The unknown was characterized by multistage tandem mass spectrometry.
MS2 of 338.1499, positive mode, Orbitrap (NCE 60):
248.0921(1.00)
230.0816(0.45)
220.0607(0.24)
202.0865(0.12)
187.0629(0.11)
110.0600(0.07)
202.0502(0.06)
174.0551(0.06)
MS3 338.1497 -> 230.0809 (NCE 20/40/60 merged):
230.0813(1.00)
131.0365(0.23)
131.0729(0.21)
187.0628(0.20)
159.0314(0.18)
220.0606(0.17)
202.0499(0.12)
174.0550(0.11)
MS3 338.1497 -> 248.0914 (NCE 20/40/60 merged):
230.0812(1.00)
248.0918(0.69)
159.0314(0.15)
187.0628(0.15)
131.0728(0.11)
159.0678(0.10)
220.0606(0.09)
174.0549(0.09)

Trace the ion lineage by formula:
C19H20N3O3+ -(C6H8N2)-> C13H12NO3+
ADDUCT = [M+H]+
FORMULA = C19H19N3O3
SMILES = n1ccccc1CNC(=O)c1cn(CC)c2ccc(OC)cc2c1=O
